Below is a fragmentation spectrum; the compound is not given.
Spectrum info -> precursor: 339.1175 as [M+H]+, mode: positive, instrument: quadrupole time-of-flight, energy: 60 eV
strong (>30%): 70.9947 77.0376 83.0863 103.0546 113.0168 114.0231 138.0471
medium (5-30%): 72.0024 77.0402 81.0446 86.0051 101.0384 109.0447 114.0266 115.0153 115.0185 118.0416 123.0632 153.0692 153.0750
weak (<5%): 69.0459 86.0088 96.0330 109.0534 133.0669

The [M+H]+ assignment implies a neutral mass of 339.1175 - 1.0073 = 338.1102 Da.
formula_candidates=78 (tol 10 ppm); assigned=C16H19FN2O3S; error=+0.5 ppm; rdbe=8
With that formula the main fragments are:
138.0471 C8H7FO+, loss of C8H13N2O2S
118.0416 C8H6O+, loss of C8H14FN2O2S
109.0447 C7H6F+, loss of C9H14N2O3S; fluorobenzyl
103.0546 C8H7+, loss of C8H13FN2O3S
101.0384 C8H5+, loss of C8H15FN2O3S
86.0051 C3H4NS+, loss of C13H16FNO3
77.0376 C6H5+, loss of C10H15FN2O3S; phenyl
Output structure C(CC(=O)NC(C)c1cc(F)ccc1OC)n1c(C)csc1=O, formula C16H19FN2O3S.
Mirror-image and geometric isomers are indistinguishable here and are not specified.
